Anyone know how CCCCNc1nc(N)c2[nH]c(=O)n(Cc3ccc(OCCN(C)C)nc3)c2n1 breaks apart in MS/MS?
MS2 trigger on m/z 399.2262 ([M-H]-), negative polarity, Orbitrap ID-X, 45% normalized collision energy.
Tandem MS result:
Big peaks (>30%)	122.0232, 220.1071 [C9H12N6O-], 221.1151 [C9H13N6O-], 270.0738 [C11H8N7O2-]
Mid-size peaks (5-30%)	163.0371 [C5H3N6O-], 164.0446 [C5H4N6O-], 205.1204 [C9H13N6-], 342.1543 [C15H18N8O2-], 399.2242 [C19H27N8O2-]
